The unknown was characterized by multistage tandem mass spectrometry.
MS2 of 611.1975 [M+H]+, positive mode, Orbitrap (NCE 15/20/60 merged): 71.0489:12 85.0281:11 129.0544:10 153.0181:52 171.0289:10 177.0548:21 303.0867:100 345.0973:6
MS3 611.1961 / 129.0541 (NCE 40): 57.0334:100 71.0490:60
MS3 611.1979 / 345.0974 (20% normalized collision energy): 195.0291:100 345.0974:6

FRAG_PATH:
C28H35O15+, minus C22H26O12 gives C6H9O3+
C28H35O15+, minus C10H18O8 gives C18H17O7+
Question: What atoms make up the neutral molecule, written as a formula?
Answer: C28H34O15
Question: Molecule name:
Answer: Neohesperidin
Question: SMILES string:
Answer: COc1ccc(C2CC(=O)c3c(O)cc(OC4OC(CO)C(O)C(O)C4OC4OC(C)C(O)C(O)C4O)cc3O2)cc1O
